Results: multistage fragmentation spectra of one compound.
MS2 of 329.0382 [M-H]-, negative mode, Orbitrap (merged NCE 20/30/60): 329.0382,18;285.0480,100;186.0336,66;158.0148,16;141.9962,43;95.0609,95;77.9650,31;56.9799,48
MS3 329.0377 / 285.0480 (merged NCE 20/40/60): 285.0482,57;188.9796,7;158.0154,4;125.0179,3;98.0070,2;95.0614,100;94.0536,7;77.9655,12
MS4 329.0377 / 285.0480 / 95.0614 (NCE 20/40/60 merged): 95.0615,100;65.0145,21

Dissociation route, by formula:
C11H13N4O4S2-, minus CO2 gives C10H13N4O2S2-, minus C5H6N2O2S2 gives C5H7N2-
Based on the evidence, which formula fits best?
C11H14N4O4S2
Annotated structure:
Cc1n[nH]c(C)c1S(=O)(=O)NCCc1nc(C(=O)O)cs1
